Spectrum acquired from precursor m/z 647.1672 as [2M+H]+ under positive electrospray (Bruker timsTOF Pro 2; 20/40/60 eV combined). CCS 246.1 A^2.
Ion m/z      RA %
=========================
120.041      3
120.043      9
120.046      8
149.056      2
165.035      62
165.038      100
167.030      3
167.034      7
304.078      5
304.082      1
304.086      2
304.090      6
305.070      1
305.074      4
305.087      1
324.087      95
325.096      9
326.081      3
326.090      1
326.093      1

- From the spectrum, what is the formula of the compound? C16H15F2NO2S
- Determine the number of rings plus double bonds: 9
- Translate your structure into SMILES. O=C(Nc1ccccc1OC(F)F)c1cc2c(s1)CCCC2
- Which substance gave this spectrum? N-[2-(difluoromethoxy)phenyl]-4,5,6,7-tetrahydro-1-benzothiophene-2-carboxamide
